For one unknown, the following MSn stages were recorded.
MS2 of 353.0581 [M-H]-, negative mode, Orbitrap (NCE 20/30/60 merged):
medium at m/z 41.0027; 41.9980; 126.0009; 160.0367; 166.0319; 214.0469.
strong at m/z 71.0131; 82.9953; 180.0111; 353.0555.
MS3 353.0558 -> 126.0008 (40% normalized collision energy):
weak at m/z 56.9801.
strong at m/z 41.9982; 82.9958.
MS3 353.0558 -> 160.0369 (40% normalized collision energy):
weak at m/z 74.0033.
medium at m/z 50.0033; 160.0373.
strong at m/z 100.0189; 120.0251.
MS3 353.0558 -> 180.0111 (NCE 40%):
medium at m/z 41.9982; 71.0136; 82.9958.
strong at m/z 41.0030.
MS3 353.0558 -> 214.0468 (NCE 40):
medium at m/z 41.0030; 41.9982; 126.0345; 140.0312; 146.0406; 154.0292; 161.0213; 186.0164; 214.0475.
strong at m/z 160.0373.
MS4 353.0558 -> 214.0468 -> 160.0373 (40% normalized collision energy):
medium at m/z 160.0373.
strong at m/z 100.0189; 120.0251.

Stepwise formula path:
C16H12F3N2O2S- -(C9H7NO2S)-> C7H5F3N-
{"formula": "C16H13F3N2O2S", "smiles": "c1ccc(NC(=O)C2CN(C(=O)c3cccs3)C2)c(C(F)(F)F)c1"}
